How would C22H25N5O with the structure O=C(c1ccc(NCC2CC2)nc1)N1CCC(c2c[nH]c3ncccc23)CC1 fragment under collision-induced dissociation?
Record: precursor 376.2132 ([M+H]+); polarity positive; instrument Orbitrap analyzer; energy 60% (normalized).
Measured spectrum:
121.0394 (100), 55.0540 (25), 175.0867 (18), 133.0394 (12), 66.0335 (5), 177.1024 (4), 123.0551 (3), 111.0551 (3), 135.0551 (3), 93.0444 (2), 131.0602 (2), 78.0335 (2)
